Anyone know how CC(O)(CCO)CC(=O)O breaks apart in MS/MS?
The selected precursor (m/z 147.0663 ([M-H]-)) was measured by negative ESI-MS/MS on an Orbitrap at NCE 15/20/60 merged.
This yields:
big peaks [above 30% of base peak] | 59.0134 / 147.0658
mid-size peaks [5-30%] | 41.0029 / 44.9978 / 57.0341
